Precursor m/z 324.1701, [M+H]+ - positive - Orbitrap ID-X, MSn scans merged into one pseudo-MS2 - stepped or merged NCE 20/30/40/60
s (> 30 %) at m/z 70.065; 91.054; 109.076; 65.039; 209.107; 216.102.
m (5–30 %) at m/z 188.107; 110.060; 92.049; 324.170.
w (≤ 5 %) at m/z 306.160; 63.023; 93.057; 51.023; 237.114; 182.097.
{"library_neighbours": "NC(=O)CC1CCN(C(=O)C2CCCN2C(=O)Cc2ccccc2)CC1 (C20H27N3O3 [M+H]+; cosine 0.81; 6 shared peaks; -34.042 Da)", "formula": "C19H21N3O2", "fragments": "216.102 C13H14NO2+; 109.076 C6H9N2+; 91.054 C7H7+; 70.065 C4H8N+; 65.039 C5H5+", "smiles": "Cc1cccc(NC(=O)C2CCCN2C(=O)Cc2ccccc2)n1"}
